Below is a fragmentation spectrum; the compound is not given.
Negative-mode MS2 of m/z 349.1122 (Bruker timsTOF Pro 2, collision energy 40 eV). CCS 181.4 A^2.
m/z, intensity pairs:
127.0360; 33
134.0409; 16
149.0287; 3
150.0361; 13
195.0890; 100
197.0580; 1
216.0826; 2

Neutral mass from [M-H]-: 349.1122 + 1.0073 = 350.1195 Da.
Of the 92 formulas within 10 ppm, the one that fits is C16H16F2N4O3 (+1.2 ppm, RDBE 10).
So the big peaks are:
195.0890 C8H11N4O2-, loss of C8H4F2O
150.0361 C8H5FNO-, loss of C8H10FN3O2
134.0409 C8H5FN-, loss of C8H10FN3O3
127.0360 C7H5F2-, loss of C9H10N4O3
Fragment-to-structure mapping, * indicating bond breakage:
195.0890 *N1CC2COCC2(c2nnc(N)o2)C1
127.0360 *Cc1c(F)cccc1F
We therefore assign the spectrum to c1(N)nnc(C23COCC2CN(C(=O)Cc2c(F)cccc2F)C3)o1, a compound of formula C16H16F2N4O3.
